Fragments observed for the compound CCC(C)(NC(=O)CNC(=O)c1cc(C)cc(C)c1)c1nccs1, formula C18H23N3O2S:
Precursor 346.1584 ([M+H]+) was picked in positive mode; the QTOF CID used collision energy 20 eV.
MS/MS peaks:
133.066 (11)  140.054 (100)  157.080 (13)  162.092 (3)  190.087 (21)  207.113 (3)  346.159 (15)
